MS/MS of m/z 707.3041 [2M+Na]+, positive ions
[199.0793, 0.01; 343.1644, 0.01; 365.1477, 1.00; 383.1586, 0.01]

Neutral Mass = 342.1580
Formula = C19H22N2O4
Fragments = 365.1477 C19H22N2NaO4+
Instrument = Bruker timsTOF Pro 2
Collision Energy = 60 eV
Ccs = 261.0
